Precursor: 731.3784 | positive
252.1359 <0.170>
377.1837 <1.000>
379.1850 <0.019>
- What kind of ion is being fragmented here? [2M+Na]+
- Molecule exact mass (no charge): 354.1943
- What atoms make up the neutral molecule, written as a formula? C21H26N2O3
- Parent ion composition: C42H52N4NaO6+
- What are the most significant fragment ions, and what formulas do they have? 377.1837 C21H26N2NaO3+, 252.1359 C15H19NNaO+
- Compound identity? 4-hydroxy-6-methyl-1-{3-[2-(4-methylphenyl)piperidin-1-yl]-3-oxopropyl}-1,2-dihydropyridin-2-one
- SMILES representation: Cc1ccc(C2CCCCN2C(=O)CCn2c(C)cc(O)cc2=O)cc1
- MS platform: Bruker timsTOF Pro 2
- Collision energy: 60 eV
- CCS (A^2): 271.6
